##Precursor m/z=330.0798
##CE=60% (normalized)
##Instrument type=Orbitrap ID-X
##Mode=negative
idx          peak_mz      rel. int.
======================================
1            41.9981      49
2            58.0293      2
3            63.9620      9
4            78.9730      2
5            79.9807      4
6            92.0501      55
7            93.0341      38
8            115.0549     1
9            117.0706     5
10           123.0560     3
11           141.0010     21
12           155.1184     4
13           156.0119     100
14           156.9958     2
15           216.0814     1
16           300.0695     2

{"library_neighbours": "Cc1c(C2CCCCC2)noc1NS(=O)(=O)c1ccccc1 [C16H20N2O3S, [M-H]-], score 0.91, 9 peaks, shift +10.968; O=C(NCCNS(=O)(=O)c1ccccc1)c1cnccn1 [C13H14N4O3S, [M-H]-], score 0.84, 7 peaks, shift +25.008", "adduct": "[M-H]-", "neutral_mass": "331.0878", "candidate_formulas": "C12H18ClN5O2S (+0.3 ppm), C11H18N5O3PS (+0.8 ppm), C11H20Cl2FN3O3 (+1.5 ppm), C17H17NO4S (-2.3 ppm), C8H19FN5O4PS (-2.6 ppm); 36 CHNOPSFCl formulas within 5 ppm", "formula": "C17H17NO4S", "precursor_ion": "C17H16NO4S-", "fragments": "156.0119 C6H6NO2S-, 141.0010 C6H5O2S-, 117.0706 C9H9-, 79.9807 H2NO2S-, 63.9620 O2S-, 41.9981 CNO-", "diagnostic_ions": "41.9981 = cyanate", "groups": "amide, sulfonamide, benzene ring", "smiles": "O=C(CC1OCCc2ccccc21)NS(=O)(=O)c1ccccc1"}
